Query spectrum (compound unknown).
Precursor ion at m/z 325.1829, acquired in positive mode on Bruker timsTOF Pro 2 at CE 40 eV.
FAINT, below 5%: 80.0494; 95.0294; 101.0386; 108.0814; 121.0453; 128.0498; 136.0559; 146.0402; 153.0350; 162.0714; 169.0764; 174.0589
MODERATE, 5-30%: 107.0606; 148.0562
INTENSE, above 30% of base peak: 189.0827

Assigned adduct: [M+H]+. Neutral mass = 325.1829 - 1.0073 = 324.1756 Da.
Filtering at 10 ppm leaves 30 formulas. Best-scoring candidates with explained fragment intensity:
C16H22F2N4O -1.7 ppm, 98%
C19H21FN4 +1.8 ppm, 99%
C9H19F3N10 +3.1 ppm, 85%
C18H26ClFN2 -3.8 ppm, 27%
C16H25FN4S -8.6 ppm, 98%
Scoring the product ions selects C19H21FN4 (mass error +1.8 ppm, RDBE 11).
Fragment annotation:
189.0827 C11H10FN2+, loss of C8H12N2
107.0606 C6H7N2+, loss of C13H15FN2
80.0494 C5H6N+, loss of C14H16FN3
Match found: C19H21FN4 / CCC(NCc1cn(-c2cccc(F)c2)nc1C)c1ccncc1
Without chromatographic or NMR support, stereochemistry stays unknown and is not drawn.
